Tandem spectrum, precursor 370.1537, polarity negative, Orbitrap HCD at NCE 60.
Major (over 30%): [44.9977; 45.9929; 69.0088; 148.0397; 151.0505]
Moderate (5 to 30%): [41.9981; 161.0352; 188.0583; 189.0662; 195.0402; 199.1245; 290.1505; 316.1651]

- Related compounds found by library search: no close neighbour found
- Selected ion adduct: [M+Cl]-
- Which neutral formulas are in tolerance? C15H27F2N3OS (0.0 ppm), C17H25N3O4 (-0.6 ppm), C12H25F4N3O3 (+3.3 ppm); 14 CHNOPSFCl formulas within 5 ppm
- Give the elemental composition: C17H25N3O4
- Annotated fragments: 290.1505 C15H20N3O3-, 189.0662 C10H9N2O2-, 161.0352 C8H5N2O2-, 45.9929 NO2-, 41.9981 CNO-
- Characteristic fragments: 41.9981 = cyanate
- Canonical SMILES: Cc1c(NC(=O)C(C)N2CCCC(C(C)O)C2)cccc1[N+](=O)[O-]
